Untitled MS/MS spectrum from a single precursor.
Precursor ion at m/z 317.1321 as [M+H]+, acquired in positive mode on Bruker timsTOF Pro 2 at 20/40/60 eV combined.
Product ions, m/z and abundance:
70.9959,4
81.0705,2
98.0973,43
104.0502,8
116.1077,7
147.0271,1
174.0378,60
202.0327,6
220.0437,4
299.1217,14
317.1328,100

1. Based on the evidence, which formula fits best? C17H20N2O2S
2. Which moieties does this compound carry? amide, alcohol, benzene ring, thiazole
3. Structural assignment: O=C(Cc1csc(-c2ccccc2)n1)N1CCCC(O)CC1
